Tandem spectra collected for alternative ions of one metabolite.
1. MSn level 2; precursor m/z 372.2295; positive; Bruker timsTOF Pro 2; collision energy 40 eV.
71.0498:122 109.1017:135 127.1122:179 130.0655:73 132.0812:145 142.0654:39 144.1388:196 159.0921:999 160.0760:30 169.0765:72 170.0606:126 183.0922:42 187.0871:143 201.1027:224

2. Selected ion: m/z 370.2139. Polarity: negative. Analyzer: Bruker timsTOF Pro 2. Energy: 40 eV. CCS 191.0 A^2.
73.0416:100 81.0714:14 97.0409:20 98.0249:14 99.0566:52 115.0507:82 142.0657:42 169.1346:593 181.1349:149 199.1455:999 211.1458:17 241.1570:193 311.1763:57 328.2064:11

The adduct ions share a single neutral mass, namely 371.2222 from 372.2295 as [M+H]+, 371.2212 from 370.2139 as [M-H]-.
- Neutral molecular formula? C21H29N3O3
- Formula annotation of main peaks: from the [M+H]+ precursor, 201.1027 C12H13N2O+, 159.0921 C10H11N2+, 144.1388 C8H18NO+, 132.0812 C9H10N+, 127.1122 C8H15O+
- Molecular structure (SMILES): CC(=O)NC(Cc1c[nH]c2ccccc12)C(=O)NC(C)CCC1CCCO1
